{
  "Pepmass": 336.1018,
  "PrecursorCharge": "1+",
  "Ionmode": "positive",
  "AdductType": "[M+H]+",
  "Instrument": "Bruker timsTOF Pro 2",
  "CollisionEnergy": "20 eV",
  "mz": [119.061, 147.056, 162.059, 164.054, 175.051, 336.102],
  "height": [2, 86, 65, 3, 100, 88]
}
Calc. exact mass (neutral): 335.0940. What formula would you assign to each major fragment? 175.051 C9H7N2O2+; 162.059 C6H12NO2S+; 147.056 C8H7N2O+. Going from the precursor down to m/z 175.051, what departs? C6H11NO2S. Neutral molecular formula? C15H17N3O4S. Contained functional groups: amide, benzene ring, pyrrolidine, imidazole. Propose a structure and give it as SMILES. S1(=O)(=O)CCC2CN(C(=O)Cn3c(=O)[nH]c4ccccc43)CC21.
